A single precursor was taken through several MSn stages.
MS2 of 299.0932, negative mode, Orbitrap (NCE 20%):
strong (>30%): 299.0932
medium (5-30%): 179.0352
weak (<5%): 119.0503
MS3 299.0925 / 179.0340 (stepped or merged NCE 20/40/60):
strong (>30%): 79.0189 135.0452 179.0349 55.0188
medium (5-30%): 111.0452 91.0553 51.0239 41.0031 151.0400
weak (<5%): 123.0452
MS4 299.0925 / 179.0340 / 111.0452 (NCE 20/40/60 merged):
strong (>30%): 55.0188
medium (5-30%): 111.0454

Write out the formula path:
C17H15O5-, minus C8H8O gives C9H7O4-, minus C3O2 gives C6H7O2-
{"adduct": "[M-H]-", "formula": "C17H16O5", "smiles": "Cc1c(O)c(C)c2c(c1O)C(=O)CC(c1ccc(O)cc1)O2", "name": "Farrerol", "reported_from": "Rhododendron dauricum, Rhododendron farrerae, Bauhinia glauca and 2 more"}
